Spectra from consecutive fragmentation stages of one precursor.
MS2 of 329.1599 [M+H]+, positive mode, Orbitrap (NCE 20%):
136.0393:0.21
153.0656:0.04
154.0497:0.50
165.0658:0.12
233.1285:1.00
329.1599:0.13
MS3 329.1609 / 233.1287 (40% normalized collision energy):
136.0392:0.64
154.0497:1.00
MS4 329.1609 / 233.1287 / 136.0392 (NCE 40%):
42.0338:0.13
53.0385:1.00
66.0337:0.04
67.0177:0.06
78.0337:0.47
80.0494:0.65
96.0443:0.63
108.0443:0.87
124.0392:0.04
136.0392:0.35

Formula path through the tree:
C17H21N4O3+, minus C4H4N2O gives C13H17N2O2+, minus C6H11N gives C7H6NO2+
{"formula": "C17H20N4O3", "smiles": "Cn1cccc(C(=O)N2CCC(COc3ncccn3)CC2)c1=O"}
